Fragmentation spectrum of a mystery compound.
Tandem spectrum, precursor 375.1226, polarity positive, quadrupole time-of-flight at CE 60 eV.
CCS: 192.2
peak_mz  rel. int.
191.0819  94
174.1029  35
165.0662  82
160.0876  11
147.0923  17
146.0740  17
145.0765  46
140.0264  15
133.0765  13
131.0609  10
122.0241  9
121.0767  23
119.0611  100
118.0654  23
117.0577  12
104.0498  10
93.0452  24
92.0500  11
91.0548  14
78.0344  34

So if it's [M+H]+, the molecule itself is 375.1226 - 1.0073 = 374.1153 Da.
Q: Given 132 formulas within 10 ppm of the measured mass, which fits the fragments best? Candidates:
C14H20FN4O5P -0.6 ppm, 100%
C10H19N10O2PS +0.7 ppm, 100%
C13H16F2N6O5 +0.8 ppm, 100%
C18H19ClN4O3 +2.0 ppm, 100%
C17H19N4O4P +2.5 ppm, 100%
Tied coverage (C18H19ClN4O3 / C13H16F2N6O5). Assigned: C18H19ClN4O3 | +2.0 ppm | RDBE 11
Sub-formulas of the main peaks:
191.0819 C10H11N2O2+, loss of C8H9ClN2O
174.1029 C10H12N3+, loss of C8H8ClNO3
165.0662 C8H9N2O2+, loss of C10H11ClN2O
145.0765 C9H9N2+, loss of C9H11ClN2O3
119.0611 C7H7N2+, loss of C11H13ClN2O3
We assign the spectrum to 6-(4-{[(4-chlorophenyl)carbamoyl]methyl}piperazin-1-yl)pyridine-2-carboxylic acid, formula C18H19ClN4O3, SMILES c1cc(C(=O)O)nc(N2CCN(CC(=O)Nc3ccc(Cl)cc3)CC2)c1.
